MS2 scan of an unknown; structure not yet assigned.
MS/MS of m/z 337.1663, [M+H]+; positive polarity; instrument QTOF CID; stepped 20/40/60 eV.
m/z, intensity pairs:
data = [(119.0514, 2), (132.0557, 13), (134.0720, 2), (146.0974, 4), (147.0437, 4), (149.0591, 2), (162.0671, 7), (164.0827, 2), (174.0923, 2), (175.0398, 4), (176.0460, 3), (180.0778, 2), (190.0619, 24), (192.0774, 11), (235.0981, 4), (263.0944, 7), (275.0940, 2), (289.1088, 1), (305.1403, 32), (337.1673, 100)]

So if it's [M+H]+, the molecule itself is 337.1663 - 1.0073 = 336.1590 Da.
10 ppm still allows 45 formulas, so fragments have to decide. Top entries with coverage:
C19H20N4O2 +1.2 ppm, 95%
C16H21FN4O3 -2.2 ppm, 89%
C12H17FN10O +5.8 ppm, 93%
Rather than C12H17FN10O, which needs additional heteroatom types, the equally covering C19H20N4O2 is selected (+1.2 ppm, RDBE 12).
Fragment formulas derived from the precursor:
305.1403 C18H17N4O+, loss of methanol (CH4O)
263.0944 C15H11N4O+, loss of C4H10O
192.0774 C9H10N3O2+, loss of C10H11N
190.0619 C9H8N3O2+, loss of C10H13N
162.0671 C8H8N3O+, loss of C11H13NO
146.0974 C10H12N+, loss of C9H9N3O2
132.0557 C7H6N3+, loss of C12H15NO2
Putative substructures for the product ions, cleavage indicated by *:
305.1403 *c1c(C(=O)N2CC(C)Cc3ccccc32)cnc2c1cnn2C
192.0774 *C(=O)c1cnc2c(cnn2C)c1OC
190.0619 *C(=O)c1cnc2c(cnn2C)c1OC
162.0671 *c1cnc2c(cnn2C)c1OC
Annotation: COc1c(C(=O)N2CC(C)Cc3ccccc32)cnc2c1cnn2C, C19H20N4O2
